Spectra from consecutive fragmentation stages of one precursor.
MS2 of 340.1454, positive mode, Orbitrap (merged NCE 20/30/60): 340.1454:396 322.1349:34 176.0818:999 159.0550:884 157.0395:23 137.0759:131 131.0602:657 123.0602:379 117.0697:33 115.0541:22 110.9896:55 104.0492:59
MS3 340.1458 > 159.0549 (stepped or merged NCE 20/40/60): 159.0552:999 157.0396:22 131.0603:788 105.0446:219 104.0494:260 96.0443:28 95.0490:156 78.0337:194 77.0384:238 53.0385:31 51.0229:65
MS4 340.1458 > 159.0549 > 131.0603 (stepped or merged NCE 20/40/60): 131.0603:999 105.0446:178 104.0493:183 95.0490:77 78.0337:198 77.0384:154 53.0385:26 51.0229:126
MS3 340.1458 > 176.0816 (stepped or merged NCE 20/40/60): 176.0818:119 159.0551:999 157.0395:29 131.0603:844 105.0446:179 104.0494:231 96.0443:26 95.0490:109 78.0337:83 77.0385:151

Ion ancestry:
C19H19FN3O2+ -(C10H12FNO)-> C9H7N2O+ -(CO)-> C8H7N2+
C19H19FN3O2+ -(C10H9FO)-> C9H10N3O+
ADDUCT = [M+H]+
FORMULA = C19H18FN3O2
SMILES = n1ccnc(CNC(=O)CCc2ccc(F)c(C)c2)c1-c1ccoc1
